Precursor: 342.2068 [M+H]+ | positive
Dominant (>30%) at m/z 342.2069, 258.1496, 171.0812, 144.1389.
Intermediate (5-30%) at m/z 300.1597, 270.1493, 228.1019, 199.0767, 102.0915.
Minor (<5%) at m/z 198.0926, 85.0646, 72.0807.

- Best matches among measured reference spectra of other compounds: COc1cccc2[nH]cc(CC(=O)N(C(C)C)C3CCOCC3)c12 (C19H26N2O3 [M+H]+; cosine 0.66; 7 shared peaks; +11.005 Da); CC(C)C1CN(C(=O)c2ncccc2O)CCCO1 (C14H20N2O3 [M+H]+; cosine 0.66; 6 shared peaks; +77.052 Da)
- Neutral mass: 341.1991
- Assigned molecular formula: C21H27NO3
- What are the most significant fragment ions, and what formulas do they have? 300.1597 C18H22NO3+; 270.1493 C17H20NO2+; 258.1496 C16H20NO2+; 171.0812 C12H11O+; 144.1389 C8H18NO+
- Neutral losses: C3H6 (propene) to 300.1597
- Write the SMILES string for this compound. COc1ccc2cccc(CC(=O)N(C(C)C)C3CCOCC3)c2c1
- Known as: 2-(7-methoxynaphthalen-1-yl)-N-(oxan-4-yl)-N-(propan-2-yl)acetamide
- Which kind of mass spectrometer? Bruker timsTOF Pro 2
- CE: 20 eV
- Collision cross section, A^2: 183.2
